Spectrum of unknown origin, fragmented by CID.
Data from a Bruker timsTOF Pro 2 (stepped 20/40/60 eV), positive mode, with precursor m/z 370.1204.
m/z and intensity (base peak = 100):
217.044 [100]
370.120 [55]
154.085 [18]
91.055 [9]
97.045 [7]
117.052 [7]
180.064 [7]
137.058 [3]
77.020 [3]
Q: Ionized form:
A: [M+H]+
Q: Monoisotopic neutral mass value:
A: 369.1123
Q: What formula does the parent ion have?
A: C17H19F3N3OS+
Q: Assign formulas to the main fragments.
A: 180.064 C7H9F3NO+, 154.085 C6H11F3N+, 137.058 C6H8F3+, 117.052 C6H7F2+
Q: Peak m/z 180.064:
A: C7H9F3NO+
Q: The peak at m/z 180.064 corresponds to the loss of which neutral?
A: C10H10N2S
Q: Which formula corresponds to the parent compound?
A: C17H18F3N3OS
Q: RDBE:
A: 9
Q: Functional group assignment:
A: urea; benzene ring; piperidine; thiazole; trifluoromethyl
Q: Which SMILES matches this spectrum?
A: O=C(Nc1ncc(Cc2ccccc2)s1)N1CCCC(C(F)(F)F)C1
